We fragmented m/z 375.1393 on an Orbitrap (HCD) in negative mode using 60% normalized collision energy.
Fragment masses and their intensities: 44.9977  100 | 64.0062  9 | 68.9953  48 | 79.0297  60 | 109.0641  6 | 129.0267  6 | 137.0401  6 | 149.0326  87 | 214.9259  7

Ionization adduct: [M+HCOO]-
Formula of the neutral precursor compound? C13H17F3N6O
Structure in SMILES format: C(=O)(NCc1cc(C(F)(F)F)nn1C)Nc1cn(C)nc1CC
